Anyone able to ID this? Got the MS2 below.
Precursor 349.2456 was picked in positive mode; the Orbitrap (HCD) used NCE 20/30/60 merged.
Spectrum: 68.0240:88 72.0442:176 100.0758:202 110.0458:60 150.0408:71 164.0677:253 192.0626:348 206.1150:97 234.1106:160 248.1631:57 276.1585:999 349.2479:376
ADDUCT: [M+H]+
NEUTRAL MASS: 348.2386
FRAGMENTS: 234.1106 C9H12N7O+, 206.1150 C8H12N7+, 100.0758 C5H10NO+, 72.0442 C3H6NO+
FORMULA: C16H28N8O
SMILES: CCN(CC)C(=O)CN(C#N)c1nc(NC(C)C)nc(NC(C)C)n1
NAME: 2-[[4,6-bis(isopropylamino)-1,3,5-triazin-2-yl](cyano)amino]-N,N-diethylacetamide
